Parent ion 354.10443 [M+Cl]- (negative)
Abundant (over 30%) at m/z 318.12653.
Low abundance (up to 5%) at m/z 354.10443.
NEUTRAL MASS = 319.1339
FORMULA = C18H22ClNO2
FRAGMENTS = 318.12653 C18H21ClNO2-
NEUTRAL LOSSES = ClH (hydrogen chloride) to 318.12653
NAME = N-(3-chloro-2-methylphenyl)-4,7,7-trimethyl-3-oxobicyclo[2.2.1]heptane-1-carboxamide
SMILES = Cc1c(Cl)cccc1NC(=O)C12CCC(C)(C(=O)C1)C2(C)C
INSTRUMENT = Orbitrap ID-X
COLLISION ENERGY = 20% (normalized)
